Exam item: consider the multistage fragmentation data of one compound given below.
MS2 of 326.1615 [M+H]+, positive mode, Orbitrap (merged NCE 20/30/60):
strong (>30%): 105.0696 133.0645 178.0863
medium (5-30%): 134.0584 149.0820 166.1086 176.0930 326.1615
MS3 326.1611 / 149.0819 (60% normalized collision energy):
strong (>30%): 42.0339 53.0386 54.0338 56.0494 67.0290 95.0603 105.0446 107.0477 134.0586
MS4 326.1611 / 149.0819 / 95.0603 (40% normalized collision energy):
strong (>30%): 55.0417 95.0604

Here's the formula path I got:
C17H20N5O2+, minus C10H11NO2 gives C7H9N4+, minus C2H2N2 gives C5H7N2+
Formula: C17H19N5O2
Smiles: CCc1nn(C)c2n[nH]c(NC(=O)C3CCc4cccc(O)c43)c12
Name: N-{4-ethyl-6-methyl-1H,6H-[1,2]diazolo[3,4-c]pyrazol-3-yl}-7-hydroxy-2,3-dihydro-1H-indene-1-carboxamide
